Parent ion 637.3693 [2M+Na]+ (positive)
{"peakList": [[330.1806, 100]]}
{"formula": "C16H25N3O3", "rdbe": "6", "instrument": "Bruker timsTOF Pro 2", "collision_energy": "20 eV", "ccs": "253.8"}
